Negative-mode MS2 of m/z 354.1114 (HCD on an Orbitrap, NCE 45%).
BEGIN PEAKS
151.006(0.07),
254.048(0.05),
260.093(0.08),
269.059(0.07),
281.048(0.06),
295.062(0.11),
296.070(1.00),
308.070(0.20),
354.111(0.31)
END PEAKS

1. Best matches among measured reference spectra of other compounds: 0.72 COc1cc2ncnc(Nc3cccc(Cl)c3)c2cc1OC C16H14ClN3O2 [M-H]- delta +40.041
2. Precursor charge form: [M-H]-
3. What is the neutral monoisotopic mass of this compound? 355.1200
4. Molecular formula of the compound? C18H18ClN5O
5. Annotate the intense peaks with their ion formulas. 308.070 C16H11ClN5-; 296.070 C15H11ClN5-
6. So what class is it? Aniline and substituted anilines
7. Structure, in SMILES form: c1(-c2ccnc(Nc3cccc(Cl)c3)n2)ccnc(NCCCO)c1
